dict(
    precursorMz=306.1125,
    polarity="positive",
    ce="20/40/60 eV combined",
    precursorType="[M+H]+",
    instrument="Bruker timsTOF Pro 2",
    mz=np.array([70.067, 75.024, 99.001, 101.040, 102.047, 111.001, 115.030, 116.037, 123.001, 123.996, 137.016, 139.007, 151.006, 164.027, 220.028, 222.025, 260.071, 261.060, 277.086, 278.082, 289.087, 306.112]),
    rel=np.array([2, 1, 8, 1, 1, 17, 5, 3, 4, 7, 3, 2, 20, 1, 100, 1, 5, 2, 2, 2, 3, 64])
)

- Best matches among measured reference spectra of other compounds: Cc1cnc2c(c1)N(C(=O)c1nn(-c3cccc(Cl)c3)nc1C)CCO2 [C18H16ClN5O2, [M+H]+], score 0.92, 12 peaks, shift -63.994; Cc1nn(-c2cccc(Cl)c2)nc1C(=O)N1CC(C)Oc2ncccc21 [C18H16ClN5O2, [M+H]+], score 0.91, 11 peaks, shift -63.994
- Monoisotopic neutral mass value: 305.1043
- Formulas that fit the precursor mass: C11H16F5NO3 (+0.6 ppm), C14H16ClN5O (+2.9 ppm), C11H19F4NO2S (-6.7 ppm), C12H20FN3OS2 (+6.7 ppm); 45 CHNOPSFCl formulas within 10 ppm
- Neutral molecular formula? C14H16ClN5O
- Major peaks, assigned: 289.087 C14H14ClN4O+, 260.071 C12H11ClN5+, 220.028 C10H7ClN3O+, 111.001 C6H4Cl+
- What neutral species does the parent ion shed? H3N (ammonia) to 289.087
- Do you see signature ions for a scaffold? 70.067 = pyrrolinium (proline/pyrrolidine immonium)
- Substructure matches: amide; primary amine; benzene ring; pyrrolidine; aryl chloride
- Enter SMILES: Cc1nn(-c2cccc(Cl)c2)nc1C(=O)N1CCC(N)C1
